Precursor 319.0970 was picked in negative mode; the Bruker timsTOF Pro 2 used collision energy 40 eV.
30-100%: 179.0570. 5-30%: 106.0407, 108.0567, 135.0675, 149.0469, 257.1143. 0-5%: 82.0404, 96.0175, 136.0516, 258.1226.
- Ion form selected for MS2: [M-H]-
- Enter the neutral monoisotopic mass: 320.1040
- Propose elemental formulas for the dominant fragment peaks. 179.0570 C7H7N4O2-; 149.0469 C6H5N4O-; 135.0675 C6H7N4-; 108.0567 C5H6N3-; 106.0407 C5H4N3-
- What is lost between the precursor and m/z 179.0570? C8H9Cl
- Top-ranked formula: C15H17ClN4O2
- Unsaturation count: 9
- Functional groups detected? amide; benzene ring; aryl chloride
- What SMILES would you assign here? Cc1cc(Cl)c(C(=O)NC2CCOC2c2ncn[nH]2)cc1C
